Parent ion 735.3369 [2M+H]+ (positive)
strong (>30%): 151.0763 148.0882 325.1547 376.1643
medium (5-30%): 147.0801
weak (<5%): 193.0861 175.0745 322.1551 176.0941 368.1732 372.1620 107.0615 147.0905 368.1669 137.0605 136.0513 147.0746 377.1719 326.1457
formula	C19H21N5O3
precursor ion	C38H43N10O6+
fragments	193.0861 C11H13O3+, 151.0763 C9H11O2+, 147.0801 C10H11O+
smiles	COc1ccc(CCC(=O)Nc2cccc(-n3nnnc3C)c2)cc1OC
instrument	Bruker timsTOF Pro 2
collision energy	60 eV
ccs	259.9
